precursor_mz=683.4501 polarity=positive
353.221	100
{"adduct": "[2M+Na]+", "formula": "C20H30N2O2", "instrument": "Bruker timsTOF Pro 2", "collision_energy": "40 eV", "ccs": "265.9"}
